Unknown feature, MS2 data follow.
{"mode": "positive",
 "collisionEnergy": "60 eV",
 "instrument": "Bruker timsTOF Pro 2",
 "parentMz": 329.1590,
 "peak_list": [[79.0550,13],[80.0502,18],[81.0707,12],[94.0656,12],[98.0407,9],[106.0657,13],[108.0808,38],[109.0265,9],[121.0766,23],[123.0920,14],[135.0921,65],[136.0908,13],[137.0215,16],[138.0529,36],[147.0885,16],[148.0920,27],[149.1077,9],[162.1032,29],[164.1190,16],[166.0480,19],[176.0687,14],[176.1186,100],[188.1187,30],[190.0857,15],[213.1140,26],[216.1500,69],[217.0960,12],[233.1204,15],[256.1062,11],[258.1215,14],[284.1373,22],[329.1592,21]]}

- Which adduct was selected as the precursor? [M+H]+
- What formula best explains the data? C15H19F3N4O
- Functional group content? amide; aniline nitrogen; pyrrolidine; pyrimidine; trifluoromethyl
- Elucidated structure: Cc1nc2c(c(N3CC(C(N)=O)C(C(F)(F)F)C3)n1)CCCC2
